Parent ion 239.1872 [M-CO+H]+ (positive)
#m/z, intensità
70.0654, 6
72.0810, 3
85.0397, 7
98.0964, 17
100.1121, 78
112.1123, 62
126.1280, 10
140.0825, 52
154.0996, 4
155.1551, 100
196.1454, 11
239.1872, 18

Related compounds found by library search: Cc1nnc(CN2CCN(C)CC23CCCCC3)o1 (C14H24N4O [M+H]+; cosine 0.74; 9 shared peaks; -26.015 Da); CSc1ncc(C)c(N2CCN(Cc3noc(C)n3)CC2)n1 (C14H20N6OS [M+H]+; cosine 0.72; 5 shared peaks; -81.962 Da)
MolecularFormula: C13H22N4O2
Which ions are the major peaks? 196.1454 C10H18N3O+; 155.1551 C9H19N2+; 140.0825 C6H10N3O+; 126.1280 C8H16N+; 112.1123 C7H14N+; 100.1121 C6H14N+; 98.0964 C6H12N+; 85.0397 C3H5N2O+
SMILES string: Cc1nnc(CN2CCCNC(=O)C2CC(C)C)o1
MS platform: Bruker timsTOF Pro 2
Collision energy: 20 eV
Collision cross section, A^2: 154.5
